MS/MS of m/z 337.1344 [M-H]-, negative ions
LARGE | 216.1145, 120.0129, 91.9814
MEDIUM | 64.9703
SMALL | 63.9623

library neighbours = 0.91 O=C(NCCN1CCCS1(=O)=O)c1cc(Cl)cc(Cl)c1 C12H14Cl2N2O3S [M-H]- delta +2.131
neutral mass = 338.1413
formula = C15H22N4O3S
fragments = 216.1145 C12H14N3O-, 120.0129 C3H6NO2S-, 91.9814 CH2NO2S-, 64.9703 HO2S-
rdbe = 7
smiles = O=C(c1n[nH]c2c1CCC2)N1CCCC(N2CCCS2(=O)=O)C1
instrument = Bruker timsTOF Pro 2
collision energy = 40 eV
ccs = 178.5
